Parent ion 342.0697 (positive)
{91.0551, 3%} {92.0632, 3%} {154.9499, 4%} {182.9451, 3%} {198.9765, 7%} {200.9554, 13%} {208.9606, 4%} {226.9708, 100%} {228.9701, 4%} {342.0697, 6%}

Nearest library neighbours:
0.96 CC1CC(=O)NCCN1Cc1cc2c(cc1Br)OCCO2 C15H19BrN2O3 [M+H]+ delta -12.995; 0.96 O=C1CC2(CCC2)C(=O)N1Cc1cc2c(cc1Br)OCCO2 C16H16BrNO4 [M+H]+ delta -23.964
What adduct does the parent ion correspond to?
[M+H]+
Best-fit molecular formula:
C15H20BrNO3
Precursor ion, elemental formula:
C15H21BrNO3+
Product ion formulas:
226.9708 C9H8BrO2+; 208.9606 C9H6BrO+; 200.9554 C7H6BrO2+; 198.9765 C8H8BrO+; 182.9451 C7H4BrO+; 154.9499 C6H4Br+
Compound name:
1-({[(8-bromo-2,3-dihydro-1,4-benzodioxin-6-yl)methyl]amino}methyl)cyclopentan-1-ol
Any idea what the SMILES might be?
OC1(CNCc2cc(Br)c3c(c2)OCCO3)CCCC1
Which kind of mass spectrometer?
Bruker timsTOF Pro 2
Energy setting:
stepped 20/40/60 eV
Collision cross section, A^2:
176.9
